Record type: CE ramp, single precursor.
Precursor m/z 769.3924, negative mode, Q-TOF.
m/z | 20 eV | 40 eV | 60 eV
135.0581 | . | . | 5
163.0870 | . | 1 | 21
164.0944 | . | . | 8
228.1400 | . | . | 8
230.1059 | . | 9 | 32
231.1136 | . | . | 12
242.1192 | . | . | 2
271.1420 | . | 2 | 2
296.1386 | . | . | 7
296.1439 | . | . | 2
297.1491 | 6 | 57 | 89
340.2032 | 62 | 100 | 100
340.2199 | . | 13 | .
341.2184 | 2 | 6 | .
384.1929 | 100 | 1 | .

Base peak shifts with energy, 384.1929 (C21H26N3O4-) first, then 340.2032 (C20H26N3O2-) at the top of the ramp.
ADDUCT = [2M-H]-
FRAGMENTS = 384.1929 C21H26N3O4-; 340.2032 C20H26N3O2-; 163.0870 C9H11N2O-
FORMULA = C21H27N3O4
SMILES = COc1cccc(C(C(=O)O)N2CC3CCCC3(c3nc(C(C)C)no3)C2)c1
